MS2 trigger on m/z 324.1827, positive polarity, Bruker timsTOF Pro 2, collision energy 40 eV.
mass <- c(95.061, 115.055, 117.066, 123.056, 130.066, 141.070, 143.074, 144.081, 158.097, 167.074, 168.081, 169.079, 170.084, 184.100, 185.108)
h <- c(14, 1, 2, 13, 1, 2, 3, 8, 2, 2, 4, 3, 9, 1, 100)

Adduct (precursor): [M+H]+. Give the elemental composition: C18H21N5O. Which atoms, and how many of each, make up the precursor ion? C18H22N5O+. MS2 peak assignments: 185.108 C12H13N2+; 123.056 C6H7N2O+; 95.061 C5H7N2+. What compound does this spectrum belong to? N-{[2-(3,5-dimethyl-1H-pyrazol-1-yl)phenyl]methyl}-2-(5-methyl-1H-pyrazol-3-yl)acetamide. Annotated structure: Cc1cc(C)n(-c2ccccc2CNC(=O)Cc2cc(C)[nH]n2)n1.
